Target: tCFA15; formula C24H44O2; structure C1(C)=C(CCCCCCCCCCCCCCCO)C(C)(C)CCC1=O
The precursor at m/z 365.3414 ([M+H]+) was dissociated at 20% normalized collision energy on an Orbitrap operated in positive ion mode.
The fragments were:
# m/z  I
57.070  4
95.085  5
97.065  3
97.101  4
109.101  7
111.080  23
123.080  4
123.117  3
137.096  14
139.112  5
347.332  100
365.343  58
